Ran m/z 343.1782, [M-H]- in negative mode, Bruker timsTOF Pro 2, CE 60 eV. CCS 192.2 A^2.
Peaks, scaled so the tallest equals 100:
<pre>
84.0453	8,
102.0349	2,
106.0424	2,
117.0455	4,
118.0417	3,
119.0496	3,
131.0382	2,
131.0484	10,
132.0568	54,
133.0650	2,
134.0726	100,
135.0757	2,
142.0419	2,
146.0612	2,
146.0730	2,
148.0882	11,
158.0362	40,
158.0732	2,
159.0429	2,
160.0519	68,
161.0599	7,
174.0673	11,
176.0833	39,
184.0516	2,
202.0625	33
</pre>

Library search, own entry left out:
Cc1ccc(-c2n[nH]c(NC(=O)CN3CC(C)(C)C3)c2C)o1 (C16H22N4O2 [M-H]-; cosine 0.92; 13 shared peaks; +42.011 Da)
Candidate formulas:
C18H24N4O3 (+1.8 ppm), C14H29FO8 (+2.4 ppm), C17H29ClN2O3 (-3.5 ppm), C12H25N8O2P (+4.8 ppm); 43 CHNOPSFCl formulas within 10 ppm
Formula:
C18H24N4O3
Interpreted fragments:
176.0833 C9H10N3O-; 160.0519 C8H6N3O-; 158.0362 C8H4N3O-; 134.0726 C7H8N3-; 132.0568 C7H6N3-
Structure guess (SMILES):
Cc1ccc(-c2n[nH]c(NC(=O)C(C(C)C)N3CCCC3=O)c2C)o1
Which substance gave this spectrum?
3-methyl-N-[4-methyl-3-(5-methylfuran-2-yl)-1H-pyrazol-5-yl]-2-(2-oxopyrrolidin-1-yl)butanamide
